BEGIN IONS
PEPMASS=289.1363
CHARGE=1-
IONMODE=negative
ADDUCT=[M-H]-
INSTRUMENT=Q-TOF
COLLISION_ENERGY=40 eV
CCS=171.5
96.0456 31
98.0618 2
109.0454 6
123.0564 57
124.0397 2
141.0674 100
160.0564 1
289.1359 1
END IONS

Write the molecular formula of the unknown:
C16H19FN2O2
Identify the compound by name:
(2R)-N-[(1R)-6-fluoro-1,2,3,4-tetrahydronaphthalen-1-yl]-6-oxopiperidine-2-carboxamide
Putative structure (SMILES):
O=C1CCCC(C(=O)NC2CCCc3cc(F)ccc32)N1
